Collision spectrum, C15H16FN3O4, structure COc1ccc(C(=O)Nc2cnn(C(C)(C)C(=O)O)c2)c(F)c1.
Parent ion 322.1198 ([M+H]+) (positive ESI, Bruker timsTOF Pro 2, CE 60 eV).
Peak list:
164.052 3
153.035 100
138.012 3
125.040 4
110.017 19
97.045 5
95.030 20
77.039 10
Ion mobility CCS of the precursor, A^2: 177.4
